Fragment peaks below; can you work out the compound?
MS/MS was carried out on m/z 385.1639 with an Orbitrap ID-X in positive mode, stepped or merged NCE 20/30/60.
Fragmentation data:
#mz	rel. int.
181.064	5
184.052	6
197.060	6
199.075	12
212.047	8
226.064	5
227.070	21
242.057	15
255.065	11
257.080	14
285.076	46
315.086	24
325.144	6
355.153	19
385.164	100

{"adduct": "[M+H]+", "formula": "C22H24O6", "smiles": "C1(C)Cc2cc3c(c(OC)c2-c2c(cc4c(c2OC)OCO4)CC1C)OCO3", "name": "Schizandrin C"}
